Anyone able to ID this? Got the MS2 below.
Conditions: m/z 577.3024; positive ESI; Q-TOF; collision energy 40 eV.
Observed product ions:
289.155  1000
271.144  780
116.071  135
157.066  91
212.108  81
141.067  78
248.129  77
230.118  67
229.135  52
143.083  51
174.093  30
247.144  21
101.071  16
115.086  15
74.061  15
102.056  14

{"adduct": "[2M+H]+", "formula": "C16H20N2O3", "smiles": "CC(=O)N1CC(NC(=O)C2(O)CCc3ccccc3C2)C1"}
